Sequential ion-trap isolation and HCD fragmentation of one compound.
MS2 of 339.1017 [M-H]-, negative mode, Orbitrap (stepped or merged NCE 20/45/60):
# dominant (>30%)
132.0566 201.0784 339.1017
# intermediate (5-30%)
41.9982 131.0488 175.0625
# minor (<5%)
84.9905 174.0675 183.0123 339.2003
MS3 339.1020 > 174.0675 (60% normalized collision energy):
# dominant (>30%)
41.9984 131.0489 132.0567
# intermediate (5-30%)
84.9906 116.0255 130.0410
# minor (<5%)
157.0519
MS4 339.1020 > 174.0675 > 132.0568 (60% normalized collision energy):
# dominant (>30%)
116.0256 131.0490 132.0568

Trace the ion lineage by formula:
C18H16ClN4O- -(C9H8ClN)-> C9H8N3O- -(C2H2O)-> C7H6N3-
Question: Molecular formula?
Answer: C18H17ClN4O
Question: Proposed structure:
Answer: Cc1nc2nccc(C(=O)NC3CC(c4ccc(Cl)cc4)C3)c2[nH]1
